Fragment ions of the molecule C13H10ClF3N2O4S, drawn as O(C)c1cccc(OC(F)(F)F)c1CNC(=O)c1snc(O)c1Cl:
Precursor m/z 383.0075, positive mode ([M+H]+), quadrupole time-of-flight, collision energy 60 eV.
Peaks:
strong (>30%): 109.045
medium (5-30%): 161.941 91.055 83.030
weak (<5%): 137.051 118.936 111.060 90.941 89.039
Ion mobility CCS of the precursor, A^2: 173.7
